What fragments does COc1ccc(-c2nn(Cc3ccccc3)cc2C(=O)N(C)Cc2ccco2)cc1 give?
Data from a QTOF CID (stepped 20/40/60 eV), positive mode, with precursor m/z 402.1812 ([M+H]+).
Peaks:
81.034 / 48 = C5H5O+ | 91.054 / 100 = C7H7+ | 171.081 / 8 | 201.066 / 21 = C11H9N2O2+ | 291.113 / 57 = C18H15N2O2+ | 345.160 / 5 | 402.182 / 64 = C24H24N3O3+
